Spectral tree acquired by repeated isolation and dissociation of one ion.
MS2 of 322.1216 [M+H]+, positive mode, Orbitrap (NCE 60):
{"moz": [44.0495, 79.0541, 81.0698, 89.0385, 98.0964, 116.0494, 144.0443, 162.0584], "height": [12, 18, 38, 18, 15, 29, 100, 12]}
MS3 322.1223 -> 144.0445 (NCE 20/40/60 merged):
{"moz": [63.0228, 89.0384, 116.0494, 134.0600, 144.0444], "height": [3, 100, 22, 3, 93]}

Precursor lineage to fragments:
C15H20N3O3S+ -(C6H14N2O2S)-> C9H6NO+
1. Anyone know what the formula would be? C15H19N3O3S
2. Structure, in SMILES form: NS(=O)(=O)CC1CCCN(C(=O)c2cc3ccccc3[nH]2)C1
